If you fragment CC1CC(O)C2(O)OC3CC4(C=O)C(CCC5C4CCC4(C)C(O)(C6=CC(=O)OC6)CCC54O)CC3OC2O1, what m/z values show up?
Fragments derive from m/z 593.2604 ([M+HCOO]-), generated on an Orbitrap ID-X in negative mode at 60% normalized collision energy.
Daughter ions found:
(71.014, 202) (71.050, 351) (73.029, 351) (85.029, 185) (97.029, 336) (99.045, 999) (101.996, 216) (127.040, 783) (143.035, 216) (227.034, 272) (255.029, 610) (284.031, 326)
